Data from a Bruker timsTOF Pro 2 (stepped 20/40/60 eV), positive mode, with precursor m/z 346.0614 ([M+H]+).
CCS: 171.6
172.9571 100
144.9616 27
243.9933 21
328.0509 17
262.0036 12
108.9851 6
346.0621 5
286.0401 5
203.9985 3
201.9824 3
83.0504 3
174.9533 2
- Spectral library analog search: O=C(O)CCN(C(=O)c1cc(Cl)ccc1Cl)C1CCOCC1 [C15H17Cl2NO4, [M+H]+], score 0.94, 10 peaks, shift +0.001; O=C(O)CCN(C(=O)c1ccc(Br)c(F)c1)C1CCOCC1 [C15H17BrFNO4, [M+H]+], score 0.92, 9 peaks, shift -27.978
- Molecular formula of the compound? C15H17Cl2NO4
- Composition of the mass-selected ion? C15H18Cl2NO4+
- Key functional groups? carboxylic acid, amide, benzene ring, aryl chloride
- Which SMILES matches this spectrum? O=C(O)CCN(C(=O)c1cccc(Cl)c1Cl)C1CCOCC1
